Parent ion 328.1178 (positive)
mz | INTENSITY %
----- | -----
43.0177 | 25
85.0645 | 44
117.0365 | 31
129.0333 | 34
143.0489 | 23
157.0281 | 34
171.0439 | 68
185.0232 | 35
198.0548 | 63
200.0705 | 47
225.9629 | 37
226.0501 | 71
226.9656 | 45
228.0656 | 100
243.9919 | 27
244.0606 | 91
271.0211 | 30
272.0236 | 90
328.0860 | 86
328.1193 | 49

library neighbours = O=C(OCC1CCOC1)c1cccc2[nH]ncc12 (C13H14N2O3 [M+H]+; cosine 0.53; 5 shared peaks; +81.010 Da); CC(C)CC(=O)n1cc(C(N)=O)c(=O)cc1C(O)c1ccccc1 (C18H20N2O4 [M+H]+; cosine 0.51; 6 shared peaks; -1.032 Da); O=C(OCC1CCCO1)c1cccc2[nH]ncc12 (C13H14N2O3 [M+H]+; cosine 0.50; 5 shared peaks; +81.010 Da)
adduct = [M+H-H2O]+
formula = C18H19NO6
precursor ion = C18H18NO5+
fragments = 244.0606 C13H10NO4+, 228.0656 C13H10NO3+, 226.0501 C13H8NO3+
smiles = CC1=C(C(=O)OCC2CCCO2)C2(O)C(=O)c3ccccc3C2(O)N1
instrument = Orbitrap ID-X
collision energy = NCE 20/30/60 merged
